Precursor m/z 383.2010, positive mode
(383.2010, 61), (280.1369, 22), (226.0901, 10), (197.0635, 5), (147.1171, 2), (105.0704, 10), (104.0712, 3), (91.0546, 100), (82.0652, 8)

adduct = [M+H]+
neutral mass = 382.1926
formula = C19H30N2O4S
fragments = 280.1369 C15H22NO2S+, 226.0901 C11H16NO2S+, 197.0635 C10H13O2S+, 82.0652 C5H8N+
name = 2-{[1-(2-tert-butylbenzenesulfonyl)piperidin-4-yl](ethyl)amino}acetic acid
smiles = CCN(CC(=O)O)C1CCN(S(=O)(=O)c2ccccc2C(C)(C)C)CC1
instrument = Bruker timsTOF Pro 2
collision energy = 20/40/60 eV combined
ccs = 190.5
